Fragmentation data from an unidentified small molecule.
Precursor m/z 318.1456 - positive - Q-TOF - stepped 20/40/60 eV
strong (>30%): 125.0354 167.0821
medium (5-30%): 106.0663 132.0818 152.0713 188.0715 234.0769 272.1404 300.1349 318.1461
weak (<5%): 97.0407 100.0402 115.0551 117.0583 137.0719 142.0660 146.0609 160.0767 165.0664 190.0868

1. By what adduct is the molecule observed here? [M+H]+
2. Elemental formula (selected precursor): C16H20N3O4+
3. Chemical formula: C16H19N3O4
4. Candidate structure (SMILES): CC(C)c1noc(CCC(=O)Nc2cccc(CC(=O)O)c2)n1
